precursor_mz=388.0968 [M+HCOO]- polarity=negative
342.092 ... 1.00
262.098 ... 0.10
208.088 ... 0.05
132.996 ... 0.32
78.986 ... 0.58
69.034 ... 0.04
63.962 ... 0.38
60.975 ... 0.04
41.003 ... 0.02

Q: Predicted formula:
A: C17H17N3O3S
Q: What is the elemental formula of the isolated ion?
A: C18H18N3O5S-
Q: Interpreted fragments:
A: 342.092 C17H16N3O3S-, 262.098 C16H12N3O-, 132.996 C4H5O3S-, 78.986 CH3O2S-, 63.962 O2S-
Q: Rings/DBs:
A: 11
Q: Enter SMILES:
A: CS(=O)(=O)CCC(=O)Nc1ccc(-n2cnc3ccccc32)cc1
Q: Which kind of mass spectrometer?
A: Orbitrap ID-X, MSn scans merged into one pseudo-MS2
Q: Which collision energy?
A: merged NCE 15/20/40/60
